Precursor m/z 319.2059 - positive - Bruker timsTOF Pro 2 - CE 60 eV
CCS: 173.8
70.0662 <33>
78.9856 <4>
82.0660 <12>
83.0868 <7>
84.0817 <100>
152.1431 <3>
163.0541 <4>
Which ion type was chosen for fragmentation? [M+H]+. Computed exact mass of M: 318.1977. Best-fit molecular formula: C15H30N2O3S. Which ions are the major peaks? 84.0817 C5H10N+, 83.0868 C6H11+, 82.0660 C5H8N+, 78.9856 CH3O2S+, 70.0662 C4H8N+. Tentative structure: COC(C)CS(=O)(=O)NCC1CCCN1C1CCCCC1. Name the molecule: N-[(1-cyclohexylpyrrolidin-2-yl)methyl]-2-methoxypropane-1-sulfonamide.
